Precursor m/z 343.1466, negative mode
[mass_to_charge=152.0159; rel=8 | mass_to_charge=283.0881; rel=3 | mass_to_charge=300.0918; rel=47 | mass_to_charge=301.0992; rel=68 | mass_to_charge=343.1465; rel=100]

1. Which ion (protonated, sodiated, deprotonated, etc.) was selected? [M-H]-
2. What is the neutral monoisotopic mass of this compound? 344.1536
3. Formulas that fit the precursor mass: C19H21FN2O3 (+0.7 ppm), C16H26Cl2N4 (+1.2 ppm), C11H28N4O4S2 (-3.8 ppm), C15H27ClF2O4 (-7.9 ppm), C16H31Cl2FS (+9.1 ppm); 62 CHNOPSFCl formulas within 10 ppm
4. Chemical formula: C19H21FN2O3
5. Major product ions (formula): 301.0992 C16H14FN2O3-, 300.0918 C16H13FN2O3-, 152.0159 C7H3FNO2-
6. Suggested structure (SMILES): c1(F)ccc(OC(C)C)c(NC(=O)c2ccc(CNC(C)=O)cc2)c1
7. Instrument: Bruker timsTOF Pro 2
8. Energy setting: 20 eV
9. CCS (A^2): 190.3
